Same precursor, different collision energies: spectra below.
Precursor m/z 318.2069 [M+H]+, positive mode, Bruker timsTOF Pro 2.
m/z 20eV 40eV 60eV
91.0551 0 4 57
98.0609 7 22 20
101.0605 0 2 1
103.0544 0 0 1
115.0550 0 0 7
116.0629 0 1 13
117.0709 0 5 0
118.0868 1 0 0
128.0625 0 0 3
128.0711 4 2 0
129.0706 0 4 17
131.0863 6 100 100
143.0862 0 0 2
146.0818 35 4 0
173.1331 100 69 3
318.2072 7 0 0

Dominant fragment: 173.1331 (C13H17+) at low energy, 131.0863 (C10H11+) at high energy.
{"formula": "C19H27NO3", "smiles": "CC(C)c1ccc2c(c1)C(NC(=O)C1(O)CCOCC1)CCC2", "name": "4-hydroxy-N-[(1R)-7-(propan-2-yl)-1,2,3,4-tetrahydronaphthalen-1-yl]oxane-4-carboxamide"}
